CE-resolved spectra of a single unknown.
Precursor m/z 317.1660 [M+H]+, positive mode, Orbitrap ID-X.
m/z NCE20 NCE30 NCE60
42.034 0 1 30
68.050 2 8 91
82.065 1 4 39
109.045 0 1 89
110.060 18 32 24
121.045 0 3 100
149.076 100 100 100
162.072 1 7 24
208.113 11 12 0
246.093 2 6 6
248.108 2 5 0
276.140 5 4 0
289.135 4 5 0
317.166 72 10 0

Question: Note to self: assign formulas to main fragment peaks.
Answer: 208.113 C12H15FNO+, 162.072 C10H9FN+, 149.076 C10H10F+, 121.045 C8H6F+, 110.060 C6H8NO+, 109.045 C7H6F+, 82.065 C5H8N+, 68.050 C4H6N+
Question: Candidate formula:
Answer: C18H21FN2O2
Question: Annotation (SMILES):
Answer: Cc1noc(C)c1CN(C)C(=O)C1(c2cccc(F)c2)CCC1
